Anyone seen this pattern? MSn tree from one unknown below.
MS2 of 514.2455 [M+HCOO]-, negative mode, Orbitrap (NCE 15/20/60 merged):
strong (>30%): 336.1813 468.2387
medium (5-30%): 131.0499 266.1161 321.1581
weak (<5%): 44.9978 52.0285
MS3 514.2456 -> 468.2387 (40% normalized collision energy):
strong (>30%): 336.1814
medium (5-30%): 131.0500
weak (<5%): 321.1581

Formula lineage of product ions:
C29H32N5O4- -(CH2O2)-> C28H30N5O2-
1. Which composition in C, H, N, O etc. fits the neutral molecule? C28H31N5O2
2. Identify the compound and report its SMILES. CC1(C)C(=O)N(C2CCc3c(O)cccc32)c2nc(Nc3cccc(CN4CCCC4)c3)ncc21
